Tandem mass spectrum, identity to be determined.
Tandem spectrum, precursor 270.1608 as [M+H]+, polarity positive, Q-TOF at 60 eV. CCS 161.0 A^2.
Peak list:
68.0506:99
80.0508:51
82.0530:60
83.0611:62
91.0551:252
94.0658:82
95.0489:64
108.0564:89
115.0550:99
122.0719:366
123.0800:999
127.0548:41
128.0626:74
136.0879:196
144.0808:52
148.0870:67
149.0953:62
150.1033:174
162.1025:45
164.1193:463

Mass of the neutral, [M+H]+ basis: 270.1608 - 1.0073 = 269.1535 Da
A 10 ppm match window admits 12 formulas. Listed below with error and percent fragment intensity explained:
C13H20FN3O2 -1.6 ppm, 94%
C16H19N3O +2.6 ppm, 100%
C9H16FN9 +8.4 ppm, 100%
C13H23N3OS -9.9 ppm, 92%
No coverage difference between C16H19N3O and C9H16FN9 was observed; formula = C16H19N3O (+2.6 ppm, RDBE 9).
Fragments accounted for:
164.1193 C9H14N3+, loss of C7H6O
136.0879 C7H10N3+, loss of C9H10O
123.0800 C8H11O+, loss of C8H9N3
122.0719 C6H8N3+, loss of C10H12O
91.0551 C7H7+, loss of C9H13N3O; benzyl/tropylium
Fragment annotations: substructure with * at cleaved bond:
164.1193 *CCC(*)c1nnc2n1CCCC2
136.0879 *C(*)c1nnc2n1CCCC2
123.0800 *COC(*)c1ccccc1
122.0719 *c1nnc2n1CCCC2
Everything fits c1ccccc1C1OCCC1c1nnc2n1CCCC2, a C16H19N3O molecule.
